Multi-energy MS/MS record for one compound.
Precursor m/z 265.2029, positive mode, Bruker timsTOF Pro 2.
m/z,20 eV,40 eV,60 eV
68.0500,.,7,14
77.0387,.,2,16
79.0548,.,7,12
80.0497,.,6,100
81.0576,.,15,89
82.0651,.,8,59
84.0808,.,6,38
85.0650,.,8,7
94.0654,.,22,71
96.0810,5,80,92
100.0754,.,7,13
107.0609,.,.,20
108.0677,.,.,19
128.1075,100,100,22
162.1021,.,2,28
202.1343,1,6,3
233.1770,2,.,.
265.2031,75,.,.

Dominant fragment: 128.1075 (C7H14NO+) at low energy, 80.0497 (C5H6N+) at high energy.
ADDUCT	[M+H]+
FRAGMENTS	162.1021 C9H12N3+, 128.1075 C7H14NO+, 108.0677 C6H8N2+, 107.0609 C6H7N2+, 100.0754 C5H10NO+, 96.0810 C6H10N+, 94.0654 C6H8N+, 84.0808 C5H10N+
FORMULA	C14H24N4O
SMILES	COC1CC(CN(C)c2ncc(C)c(C)n2)N(C)C1
